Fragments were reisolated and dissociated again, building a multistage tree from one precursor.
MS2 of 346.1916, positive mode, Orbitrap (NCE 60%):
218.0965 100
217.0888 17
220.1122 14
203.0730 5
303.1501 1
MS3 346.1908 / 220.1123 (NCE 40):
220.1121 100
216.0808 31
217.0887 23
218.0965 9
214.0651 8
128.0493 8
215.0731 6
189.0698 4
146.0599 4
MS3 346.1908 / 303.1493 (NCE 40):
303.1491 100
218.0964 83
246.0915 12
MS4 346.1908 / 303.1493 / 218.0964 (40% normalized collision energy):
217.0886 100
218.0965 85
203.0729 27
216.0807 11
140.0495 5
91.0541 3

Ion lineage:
C22H24N3O+, minus C6H10N2O gives C16H14N+
C22H24N3O+, minus C2H5N gives C20H19N2O+, minus C4H7NO gives C16H12N+
{"adduct": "[M+H]+", "formula": "C22H23N3O", "smiles": "c12ccccc1nc(-c1cccc(C)c1)cc2C(=O)N1CCN(C)CC1", "name": "2-(3-methylphenyl)-4-[(4-methyl-1-piperazinyl)carbonyl]quinoline"}
